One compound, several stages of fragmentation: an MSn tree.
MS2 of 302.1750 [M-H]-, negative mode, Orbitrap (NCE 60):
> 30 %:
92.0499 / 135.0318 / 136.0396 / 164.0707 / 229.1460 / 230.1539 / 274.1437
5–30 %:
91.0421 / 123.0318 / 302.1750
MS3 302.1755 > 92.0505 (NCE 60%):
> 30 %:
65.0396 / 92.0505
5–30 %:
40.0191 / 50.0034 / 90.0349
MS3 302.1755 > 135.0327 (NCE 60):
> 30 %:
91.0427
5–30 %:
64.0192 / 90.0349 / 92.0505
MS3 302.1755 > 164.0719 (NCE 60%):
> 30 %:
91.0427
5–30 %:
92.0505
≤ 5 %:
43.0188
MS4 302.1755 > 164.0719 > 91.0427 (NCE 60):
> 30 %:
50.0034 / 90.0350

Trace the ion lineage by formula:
C18H24NO3- -(C12H18O3)-> C6H6N-
C18H24NO3- -(C11H19O)-> C7H5NO2-
C18H24NO3- -(C9H14O)-> C9H10NO2- -(C3H5O2)-> C6H5N-
Formula	C18H25NO3
Smiles	CCOC(=O)c1ccc(NC(=O)CCC2CCCCC2)cc1
Name	ethyl 4-[(3-cyclohexylpropanoyl)amino]benzoate
